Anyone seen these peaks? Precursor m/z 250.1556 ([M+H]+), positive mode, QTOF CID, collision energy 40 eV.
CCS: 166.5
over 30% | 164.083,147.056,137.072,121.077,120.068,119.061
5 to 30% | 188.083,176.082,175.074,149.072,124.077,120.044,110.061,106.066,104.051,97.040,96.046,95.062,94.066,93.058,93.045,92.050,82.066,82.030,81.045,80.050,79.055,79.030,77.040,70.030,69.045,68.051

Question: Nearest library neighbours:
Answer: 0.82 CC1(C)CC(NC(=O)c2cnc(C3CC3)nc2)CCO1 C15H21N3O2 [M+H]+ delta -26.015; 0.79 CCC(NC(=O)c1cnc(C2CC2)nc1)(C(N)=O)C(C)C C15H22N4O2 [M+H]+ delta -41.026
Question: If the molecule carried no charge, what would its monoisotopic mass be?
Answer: 249.1477
Question: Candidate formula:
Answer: C13H19N3O2
Question: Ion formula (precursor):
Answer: C13H20N3O2+
Question: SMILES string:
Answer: CCC(COC)NC(=O)c1cnc(C2CC2)nc1
Question: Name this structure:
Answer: 2-cyclopropyl-N-(1-methoxybutan-2-yl)pyrimidine-5-carboxamide
